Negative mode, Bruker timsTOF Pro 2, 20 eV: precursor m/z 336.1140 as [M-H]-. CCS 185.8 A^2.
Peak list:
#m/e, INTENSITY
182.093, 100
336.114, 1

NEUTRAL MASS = 337.1209
FORMULA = C14H19N5O3S
GROUPS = imide; urea; piperidine; thiazole
SMILES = C1CN(C(=O)Nc2nc(C)c(C)s2)CCC12NC(=O)N(C)C2=O
NAME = N-(4,5-dimethyl-1,3-thiazol-2-yl)-3-methyl-2,4-dioxo-1,3,8-triazaspiro[4.5]decane-8-carboxamide
